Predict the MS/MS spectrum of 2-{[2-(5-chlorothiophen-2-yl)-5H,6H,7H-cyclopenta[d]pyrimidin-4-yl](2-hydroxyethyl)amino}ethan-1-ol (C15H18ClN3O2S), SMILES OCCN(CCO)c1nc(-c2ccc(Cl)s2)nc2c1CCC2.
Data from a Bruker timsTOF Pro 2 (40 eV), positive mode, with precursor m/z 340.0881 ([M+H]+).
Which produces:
340.0884 100
278.0515 40
264.0360 37
296.0622 36
265.0427 26
110.0606 25
235.0096 19
322.0780 15
